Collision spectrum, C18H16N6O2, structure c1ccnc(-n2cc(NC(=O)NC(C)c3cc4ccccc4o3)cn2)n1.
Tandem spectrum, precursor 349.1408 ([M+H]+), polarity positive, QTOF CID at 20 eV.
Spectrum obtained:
> 30 %: [145.0652]
5–30 %: [188.0570 205.0833 231.0991 349.1408]
